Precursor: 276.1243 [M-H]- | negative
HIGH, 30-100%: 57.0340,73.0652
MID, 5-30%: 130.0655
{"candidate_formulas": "C15H19NO4 (+0.6 ppm), C8H19N7O2S (-1.9 ppm), C9H20N5O3P (+4.3 ppm); 8 CHNOPSFCl formulas within 5 ppm", "formula": "C15H19NO4", "fragments": "73.0652 C4H9O-, 57.0340 C3H5O-", "smiles": "CC(C)(C)OC(=O)N1CCc2ccccc2C1C(=O)O", "instrument": "Orbitrap ID-X", "collision_energy": "NCE 60"}
